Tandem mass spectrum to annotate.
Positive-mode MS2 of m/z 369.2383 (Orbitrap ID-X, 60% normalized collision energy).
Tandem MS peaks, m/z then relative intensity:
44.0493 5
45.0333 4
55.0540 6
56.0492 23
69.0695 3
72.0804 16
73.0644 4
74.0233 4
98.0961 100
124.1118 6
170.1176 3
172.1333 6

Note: [M+H]+ assumed; M = 369.2383 - 1.0073 = 368.2310 Da.
5 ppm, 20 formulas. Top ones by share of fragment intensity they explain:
C19H32N2O5 -0.3 ppm, 100%
C12H32N8O3S -2.1 ppm, 100%
C13H33N6O4P +2.5 ppm, 100%
Fragment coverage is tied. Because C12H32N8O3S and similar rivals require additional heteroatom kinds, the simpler C19H32N2O5 is chosen (-0.3 ppm; RDBE 5).
Identify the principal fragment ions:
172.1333 C9H18NO2+, loss of C10H15NO3
124.1118 C8H14N+, loss of C11H19NO5
98.0961 C6H12N+, loss of C13H21NO5
72.0804 C4H10N+, loss of C15H23NO5
56.0492 C3H6N+, loss of C16H27NO5
Possible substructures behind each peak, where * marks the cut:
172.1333 *C(C)NC(CCC)C(=O)OCC
124.1118 *C1CC2CCCCC2N1*
98.0961 *C(C)NC(*)CCC
72.0804 *NC(*)CCC
Top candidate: Perindopril, C19H32N2O5, SMILES CCCC(NC(C)C(=O)N1C(C(=O)O)CC2CCCCC21)C(=O)OCC
Identify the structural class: Organic acids and derivatives > Carboxylic acids and derivatives > Amino acids, peptides, and analogues
